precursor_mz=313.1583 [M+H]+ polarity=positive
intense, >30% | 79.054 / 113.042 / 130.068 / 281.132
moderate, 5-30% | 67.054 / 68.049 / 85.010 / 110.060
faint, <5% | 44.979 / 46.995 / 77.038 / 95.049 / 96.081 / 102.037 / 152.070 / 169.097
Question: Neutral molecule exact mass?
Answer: 312.1508
Question: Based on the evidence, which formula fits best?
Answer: C15H24N2O3S
Question: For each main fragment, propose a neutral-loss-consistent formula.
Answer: 281.132 C14H21N2O2S+, 113.042 C6H9S+, 79.054 C6H7+
Question: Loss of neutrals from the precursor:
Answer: CH4O (methanol) to 281.132
Question: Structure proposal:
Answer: n1oc(C)c(CCC(=O)NCC2(OC)CCSCC2)c1C
Question: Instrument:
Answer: Orbitrap ID-X, MSn scans merged into one pseudo-MS2
Question: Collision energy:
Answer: merged NCE 15/20/40/60
